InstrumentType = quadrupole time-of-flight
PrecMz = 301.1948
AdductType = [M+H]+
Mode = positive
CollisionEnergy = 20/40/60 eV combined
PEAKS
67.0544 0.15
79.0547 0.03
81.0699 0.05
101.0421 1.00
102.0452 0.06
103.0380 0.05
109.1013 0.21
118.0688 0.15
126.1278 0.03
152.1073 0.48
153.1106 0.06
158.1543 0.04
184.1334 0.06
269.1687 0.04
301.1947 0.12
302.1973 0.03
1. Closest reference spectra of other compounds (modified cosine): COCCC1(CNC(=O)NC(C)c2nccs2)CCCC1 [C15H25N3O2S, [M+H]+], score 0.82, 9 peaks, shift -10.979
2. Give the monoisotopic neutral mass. 300.1871
3. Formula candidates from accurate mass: C15H28N2O2S (+1.2 ppm), C20H25FO (-4.7 ppm), C12H26F2N2O4 (+4.9 ppm), C13H27F3N2S (+9.4 ppm); 14 CHNOPSFCl formulas within 10 ppm
4. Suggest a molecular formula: C15H28N2O2S
5. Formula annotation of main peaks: 152.1073 C9H14NO+; 118.0688 C5H12NS+; 109.1013 C8H13+; 101.0421 C5H9S+; 67.0544 C5H7+
6. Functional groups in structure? methoxy; urea; thioether
7. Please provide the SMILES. COCCC1(CNC(=O)NCC2CCCS2)CCCC1
